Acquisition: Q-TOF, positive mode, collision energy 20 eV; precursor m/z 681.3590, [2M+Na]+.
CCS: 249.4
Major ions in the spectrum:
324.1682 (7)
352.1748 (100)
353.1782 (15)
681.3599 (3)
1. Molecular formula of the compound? C17H23N5O2
2. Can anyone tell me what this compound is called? N-[2-(5,5-dimethyloxan-2-yl)ethyl]-3-(1H-1,2,3,4-tetrazol-1-yl)benzamide
3. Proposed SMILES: CC1(C)CCC(CCNC(=O)c2cccc(-n3cnnn3)c2)OC1
